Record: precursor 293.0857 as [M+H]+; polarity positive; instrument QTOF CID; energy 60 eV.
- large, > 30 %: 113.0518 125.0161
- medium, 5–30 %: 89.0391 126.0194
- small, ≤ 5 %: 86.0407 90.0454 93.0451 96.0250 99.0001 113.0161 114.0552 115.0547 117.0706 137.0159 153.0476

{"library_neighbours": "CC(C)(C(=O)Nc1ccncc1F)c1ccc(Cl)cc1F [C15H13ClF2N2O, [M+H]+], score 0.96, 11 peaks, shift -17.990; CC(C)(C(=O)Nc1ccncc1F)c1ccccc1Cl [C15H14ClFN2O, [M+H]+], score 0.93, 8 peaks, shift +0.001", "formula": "C15H14ClFN2O", "groups": "amide; benzene ring; pyridine; aryl fluoride; aryl chloride", "smiles": "CC(C)(C(=O)Nc1ccncc1F)c1ccc(Cl)cc1"}
